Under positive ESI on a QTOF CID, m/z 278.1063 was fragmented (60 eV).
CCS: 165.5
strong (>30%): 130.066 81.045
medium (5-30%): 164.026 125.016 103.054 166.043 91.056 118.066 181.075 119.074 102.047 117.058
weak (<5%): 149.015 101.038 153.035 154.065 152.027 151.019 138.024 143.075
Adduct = [M+H]+
Formula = C14H16ClN3O
Smiles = Clc1ccc(C2CN(Cc3ccn[nH]3)CCO2)cc1
Name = 2-(4-chlorophenyl)-4-[(1H-pyrazol-5-yl)methyl]morpholine
